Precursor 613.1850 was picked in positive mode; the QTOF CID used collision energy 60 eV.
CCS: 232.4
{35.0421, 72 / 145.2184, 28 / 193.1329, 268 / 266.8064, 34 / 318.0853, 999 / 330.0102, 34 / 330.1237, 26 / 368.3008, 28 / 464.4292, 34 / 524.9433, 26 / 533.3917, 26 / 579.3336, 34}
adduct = [2M+Na]+
formula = C15H18ClNO3
fragments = 318.0853 C15H18ClNNaO3+
